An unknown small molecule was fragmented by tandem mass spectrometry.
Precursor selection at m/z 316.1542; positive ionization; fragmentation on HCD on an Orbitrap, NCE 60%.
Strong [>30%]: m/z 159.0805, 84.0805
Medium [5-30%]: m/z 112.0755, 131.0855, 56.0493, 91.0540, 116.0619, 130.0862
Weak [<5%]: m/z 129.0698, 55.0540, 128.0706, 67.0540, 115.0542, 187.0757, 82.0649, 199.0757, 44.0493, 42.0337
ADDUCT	[M+H]+
PRECURSOR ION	C18H22NO4+
DIAGNOSTIC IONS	84.0805 = tetrahydropyridinium (piperidine type)
FORMULA	C18H21NO4
SMILES	Cc1ccc2c(CC(=O)N3CCCC(C(=O)O)C3)coc2c1C
